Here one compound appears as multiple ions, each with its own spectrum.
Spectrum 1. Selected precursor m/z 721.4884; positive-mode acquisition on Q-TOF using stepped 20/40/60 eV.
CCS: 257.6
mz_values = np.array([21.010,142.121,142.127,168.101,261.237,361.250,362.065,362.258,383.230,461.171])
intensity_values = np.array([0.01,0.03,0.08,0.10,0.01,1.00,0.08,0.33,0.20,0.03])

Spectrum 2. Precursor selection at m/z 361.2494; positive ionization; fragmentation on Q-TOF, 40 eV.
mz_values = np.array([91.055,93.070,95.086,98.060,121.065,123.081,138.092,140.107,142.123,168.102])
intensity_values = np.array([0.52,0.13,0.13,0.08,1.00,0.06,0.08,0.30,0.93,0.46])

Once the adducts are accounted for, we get 360.2406 from 721.4884 as [2M+H]+; 360.2421 from 361.2494 as [M+H]+.
Q: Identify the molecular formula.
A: C21H32N2O3
Q: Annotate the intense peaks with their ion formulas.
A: from the [M+H]+ precursor, 168.102 C9H14NO2+, 142.123 C8H16NO+, 140.107 C8H14NO+, 121.065 C8H9O+, 91.055 C7H7+
Q: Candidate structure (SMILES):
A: COc1ccccc1CC(NC(=O)N1CCC(C2CCOC2)C1)C(C)C
Q: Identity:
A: N-[1-(2-methoxyphenyl)-3-methylbutan-2-yl]-3-(oxolan-3-yl)pyrrolidine-1-carboxamide
